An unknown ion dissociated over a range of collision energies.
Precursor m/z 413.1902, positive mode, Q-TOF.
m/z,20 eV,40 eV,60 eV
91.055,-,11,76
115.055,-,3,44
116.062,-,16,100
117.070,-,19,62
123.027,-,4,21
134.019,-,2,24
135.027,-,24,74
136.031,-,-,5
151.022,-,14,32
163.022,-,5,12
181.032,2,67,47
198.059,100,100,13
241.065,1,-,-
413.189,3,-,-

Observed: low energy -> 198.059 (C9H12NO2S+) base peak; high energy -> 116.062 (C9H8+) base peak.
ADDUCT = [M+H]+
FRAGMENTS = 198.059 C9H12NO2S+; 181.032 C9H9O2S+; 163.022 C9H7OS+; 151.022 C8H7OS+; 135.027 C8H7S+; 134.019 C8H6S+; 123.027 C7H7S+; 117.070 C9H9+
FORMULA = C23H28N2O3S
SMILES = O=C(NCC1CS(=O)(=O)c2ccccc21)NC1CCCC(c2ccccc2)CC1
NAME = 3-[(1,1-dioxo-2,3-dihydro-1lambda6-benzothiophen-3-yl)methyl]-1-(4-phenylcycloheptyl)urea
